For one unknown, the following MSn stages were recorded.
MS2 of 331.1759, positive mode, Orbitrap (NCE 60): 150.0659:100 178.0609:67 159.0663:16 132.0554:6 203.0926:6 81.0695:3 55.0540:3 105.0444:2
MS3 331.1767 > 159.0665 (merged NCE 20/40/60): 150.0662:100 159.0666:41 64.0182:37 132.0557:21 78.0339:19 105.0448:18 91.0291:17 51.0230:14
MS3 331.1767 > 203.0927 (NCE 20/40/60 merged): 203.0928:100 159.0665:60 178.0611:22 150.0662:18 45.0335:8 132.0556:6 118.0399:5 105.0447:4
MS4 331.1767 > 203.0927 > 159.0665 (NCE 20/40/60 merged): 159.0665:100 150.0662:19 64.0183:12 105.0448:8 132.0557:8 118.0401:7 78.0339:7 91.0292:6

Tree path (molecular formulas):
C17H23N4O3+ -(C9H16O3)-> C8H7N4+
C17H23N4O3+ -(C7H12O2)-> C10H11N4O+ -(C2H4O)-> C8H7N4+
Which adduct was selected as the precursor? [M+H]+
MolecularFormula: C17H22N4O3
SMILES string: c1cc(C(=O)N2CCOCC3(CCOCC3)C2)c2ncn(C)c2n1
